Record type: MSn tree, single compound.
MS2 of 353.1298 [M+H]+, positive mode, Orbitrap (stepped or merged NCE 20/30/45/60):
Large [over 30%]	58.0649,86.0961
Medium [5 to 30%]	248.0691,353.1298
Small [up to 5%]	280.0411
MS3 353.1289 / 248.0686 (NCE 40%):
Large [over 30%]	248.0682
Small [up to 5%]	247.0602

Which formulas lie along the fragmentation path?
C18H20F3N2S+, minus C4H11NS gives C14H9F3N+
{"formula": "C18H19F3N2S", "name": "triflupromazine", "smiles": "CN(C)CCCN1c2ccccc2Sc2ccc(C(F)(F)F)cc21"}
